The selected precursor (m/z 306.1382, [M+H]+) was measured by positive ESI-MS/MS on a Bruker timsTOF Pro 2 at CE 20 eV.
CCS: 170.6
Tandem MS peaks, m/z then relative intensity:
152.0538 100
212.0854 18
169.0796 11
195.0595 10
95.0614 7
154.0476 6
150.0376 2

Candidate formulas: C14H19N5OS (-0.4 ppm), C12H21FN3O3P (+1.5 ppm), C11H17F2N5O3 (+3.2 ppm), C11H17F6N3 (-5.7 ppm), C9H17ClFN9 (+9.8 ppm); 28 CHNOPSFCl formulas within 10 ppm
Formula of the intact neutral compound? C14H19N5OS
Main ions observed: 212.0854 C9H14N3OS+; 169.0796 C8H13N2S+; 152.0538 C8H10NS+
Which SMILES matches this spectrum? n1c(C)csc1C(NC(=O)NCc1c[nH]nc1C)C1CC1
Name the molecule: 3-[cyclopropyl(4-methyl-1,3-thiazol-2-yl)methyl]-1-[(3-methyl-1H-pyrazol-4-yl)methyl]urea
